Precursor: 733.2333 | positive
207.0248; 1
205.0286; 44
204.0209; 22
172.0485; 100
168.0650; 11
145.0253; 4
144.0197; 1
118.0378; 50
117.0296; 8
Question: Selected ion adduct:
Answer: [2M+Na]+
Question: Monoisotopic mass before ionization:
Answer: 355.1215
Question: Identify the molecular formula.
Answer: C16H17N7OS
Question: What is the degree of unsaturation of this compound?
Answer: 12
Question: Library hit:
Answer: 2-{[1-(2,4-dimethylphenyl)-1H-1,2,3,4-tetrazol-5-yl]sulfanyl}-N-(pyrimidin-2-yl)propanamide
Question: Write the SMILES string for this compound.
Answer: C(C)(Sc1nnnn1-c1ccc(C)cc1C)C(=O)Nc1ncccn1
Question: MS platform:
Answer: Bruker timsTOF Pro 2
Question: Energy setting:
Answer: 60 eV
Question: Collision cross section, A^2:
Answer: 266.1
